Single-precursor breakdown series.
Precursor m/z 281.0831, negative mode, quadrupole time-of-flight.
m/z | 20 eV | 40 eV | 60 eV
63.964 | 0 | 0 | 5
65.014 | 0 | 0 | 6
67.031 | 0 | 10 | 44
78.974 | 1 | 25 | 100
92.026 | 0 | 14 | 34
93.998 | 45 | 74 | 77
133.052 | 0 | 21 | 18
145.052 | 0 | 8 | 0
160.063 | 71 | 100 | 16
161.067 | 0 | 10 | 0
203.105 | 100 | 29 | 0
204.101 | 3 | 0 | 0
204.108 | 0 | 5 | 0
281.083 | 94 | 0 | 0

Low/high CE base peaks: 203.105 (C9H11N6-) / 78.974 (HNO2S-).
Adduct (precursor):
[M-H]-
Candidate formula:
C10H14N6O2S
What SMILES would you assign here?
CS(=O)(=O)NCCNc1cncc(-n2cccn2)n1
